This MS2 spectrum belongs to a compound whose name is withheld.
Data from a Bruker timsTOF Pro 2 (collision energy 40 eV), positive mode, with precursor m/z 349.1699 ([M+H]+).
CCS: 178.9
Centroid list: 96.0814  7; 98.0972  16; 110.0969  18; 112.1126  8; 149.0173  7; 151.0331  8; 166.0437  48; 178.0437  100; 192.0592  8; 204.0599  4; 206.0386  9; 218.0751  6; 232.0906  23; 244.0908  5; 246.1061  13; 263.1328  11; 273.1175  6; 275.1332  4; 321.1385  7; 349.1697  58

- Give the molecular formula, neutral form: C17H24N4O2S
- Proposed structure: CCOCC(=O)N1CCC(C)(CNc2ncnc3scc(C)c23)C1
- What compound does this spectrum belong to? 2-ethoxy-1-{3-methyl-3-[({5-methylthieno[2,3-d]pyrimidin-4-yl}amino)methyl]pyrrolidin-1-yl}ethan-1-one
